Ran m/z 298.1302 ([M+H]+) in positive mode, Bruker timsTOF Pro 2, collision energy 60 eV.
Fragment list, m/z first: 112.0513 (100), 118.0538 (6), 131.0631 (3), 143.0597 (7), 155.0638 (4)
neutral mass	297.1226
precursor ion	C15H16N5O2+
fragments	131.0631 C8H7N2+; 118.0538 C7H6N2+; 112.0513 C4H6N3O+
formula	C15H15N5O2
smiles	Cn1cnn(CC(=O)N(c2ccc(C#N)cc2)C2CC2)c1=O
